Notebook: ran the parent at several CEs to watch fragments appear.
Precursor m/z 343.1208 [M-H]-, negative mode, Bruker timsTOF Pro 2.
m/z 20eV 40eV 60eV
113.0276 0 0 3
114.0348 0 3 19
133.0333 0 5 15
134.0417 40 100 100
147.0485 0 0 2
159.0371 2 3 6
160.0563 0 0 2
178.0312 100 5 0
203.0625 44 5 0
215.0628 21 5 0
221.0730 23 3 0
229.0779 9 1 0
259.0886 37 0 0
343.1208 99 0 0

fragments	259.0886 C14H12FN2O2-; 221.0730 C11H10FN2O2-; 215.0628 C12H8FN2O-; 203.0625 C11H8FN2O-; 134.0417 C8H5FN-; 133.0333 C8H4FN-; 114.0348 C8H4N-
formula	C17H17FN4O3
smiles	Cc1noc(C2C(C)OCCN2C(=O)c2cc3c(F)cccc3[nH]2)n1
